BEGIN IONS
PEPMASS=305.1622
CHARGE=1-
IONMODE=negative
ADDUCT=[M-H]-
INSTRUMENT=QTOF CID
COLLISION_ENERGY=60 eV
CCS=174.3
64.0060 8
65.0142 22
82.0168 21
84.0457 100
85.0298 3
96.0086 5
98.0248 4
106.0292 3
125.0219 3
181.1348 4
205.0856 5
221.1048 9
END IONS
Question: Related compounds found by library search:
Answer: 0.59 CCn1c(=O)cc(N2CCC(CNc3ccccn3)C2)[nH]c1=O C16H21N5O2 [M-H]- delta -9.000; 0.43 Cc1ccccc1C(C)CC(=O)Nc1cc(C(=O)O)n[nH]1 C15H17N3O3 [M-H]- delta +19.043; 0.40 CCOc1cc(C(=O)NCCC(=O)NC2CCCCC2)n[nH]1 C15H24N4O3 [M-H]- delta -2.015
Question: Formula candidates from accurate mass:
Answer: C15H22N4O3 (+0.9 ppm), C12H23FN4O4 (-2.8 ppm), C9H23N8O2P (+4.3 ppm), C14H27ClN2O3 (-5.0 ppm); 16 CHNOPSFCl formulas within 10 ppm
Question: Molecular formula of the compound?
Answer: C15H22N4O3
Question: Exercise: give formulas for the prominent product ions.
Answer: 84.0457 C4H6NO-; 82.0168 C3H2N2O-; 65.0142 C3HN2-
Question: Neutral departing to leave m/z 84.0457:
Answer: C11H15N3O2
Question: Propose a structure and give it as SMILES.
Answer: COc1cc(C(=O)N2CCCCC(NC(=O)C3CC3)C2)n[nH]1
